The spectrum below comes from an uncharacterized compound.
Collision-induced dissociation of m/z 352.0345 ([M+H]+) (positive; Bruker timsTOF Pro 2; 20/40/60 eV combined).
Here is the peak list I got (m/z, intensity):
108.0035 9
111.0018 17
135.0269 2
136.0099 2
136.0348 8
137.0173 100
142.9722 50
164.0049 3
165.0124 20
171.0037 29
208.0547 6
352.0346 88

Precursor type [M+H]+; M(neutral) = 352.0345 - 1.0073 = 351.0272 Da.
Elemental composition C15H14ClN3OS2 (+1.5 ppm, RDBE 10), picked from 124 formulas within 10 ppm.
Fragment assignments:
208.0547 C9H10N3OS+, loss of C6H5ClS
171.0037 C8H8ClS+, loss of C7H7N3OS
165.0124 C7H5N2OS+, loss of C8H10ClNS
142.9722 C6H4ClS+, loss of C9H11N3OS
137.0173 C6H5N2S+, loss of C9H10ClNOS
136.0348 C8H8S+, loss of C7H7ClN3OS
108.0035 C6H4S+, loss of C9H11ClN3OS
These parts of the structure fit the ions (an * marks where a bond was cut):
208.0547 *CCNC(=O)Cc1cn2ccsc2n1
171.0037 *CCSc1ccc(Cl)cc1
165.0124 *C(=O)Cc1cn2ccsc2n1
142.9722 *Sc1ccc(Cl)cc1
Annotation: O=C(Cc1cn2ccsc2n1)NCCSc1ccc(Cl)cc1, C15H14ClN3OS2
